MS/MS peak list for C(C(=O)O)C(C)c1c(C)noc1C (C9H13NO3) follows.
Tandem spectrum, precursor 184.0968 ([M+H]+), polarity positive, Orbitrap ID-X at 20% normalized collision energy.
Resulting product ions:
LARGE (over 30%): m/z 124.075 / 184.097
MEDIUM (5 to 30%): m/z 98.060
SMALL (up to 5%): m/z 43.018 / 96.080 / 97.064 / 100.075 / 142.086
